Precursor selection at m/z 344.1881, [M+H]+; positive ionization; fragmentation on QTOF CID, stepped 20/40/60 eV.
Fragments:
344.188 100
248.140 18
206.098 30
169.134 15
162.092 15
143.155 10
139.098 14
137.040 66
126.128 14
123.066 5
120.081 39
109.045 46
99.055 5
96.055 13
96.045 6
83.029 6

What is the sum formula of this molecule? C18H22FN5O
Known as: 2-({[1-(5-fluoro-2-methylbenzoyl)pyrrolidin-3-yl](methyl)amino}methyl)pyrimidin-4-amine
Proposed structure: C1(N(C)Cc2nccc(N)n2)CCN(C(=O)c2cc(F)ccc2C)C1
